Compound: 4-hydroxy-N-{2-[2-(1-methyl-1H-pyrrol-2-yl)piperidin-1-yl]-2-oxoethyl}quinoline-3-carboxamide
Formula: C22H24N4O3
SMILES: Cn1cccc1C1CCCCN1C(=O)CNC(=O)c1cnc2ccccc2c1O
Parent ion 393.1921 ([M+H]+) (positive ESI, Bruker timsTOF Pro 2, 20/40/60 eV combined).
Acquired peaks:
84.0818 4
116.0499 8
144.0443 5
148.1130 47
172.0400 100
201.0663 33
229.0616 49
393.1895 3
